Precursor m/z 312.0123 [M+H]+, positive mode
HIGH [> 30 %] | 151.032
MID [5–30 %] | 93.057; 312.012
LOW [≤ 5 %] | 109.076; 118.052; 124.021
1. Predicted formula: C13H11Cl2N3S
2. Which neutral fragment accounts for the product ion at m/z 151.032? C6H5Cl2N
3. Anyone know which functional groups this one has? aniline nitrogen; benzene ring; pyridine; aryl chloride
4. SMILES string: S=C(NCc1ccncc1)Nc1ccc(Cl)cc1Cl
5. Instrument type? Orbitrap ID-X
6. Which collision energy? 30% (normalized)
